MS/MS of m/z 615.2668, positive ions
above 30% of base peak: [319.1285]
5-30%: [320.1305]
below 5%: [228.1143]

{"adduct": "[2M+Na]+", "neutral_mass": "296.1386", "formula": "C15H16N6O", "smiles": "O=C(c1n[nH]c2ccccc12)N1CCCC1Cn1ccnn1", "instrument": "Bruker timsTOF Pro 2", "collision_energy": "stepped 20/40/60 eV", "ccs": "229.7"}
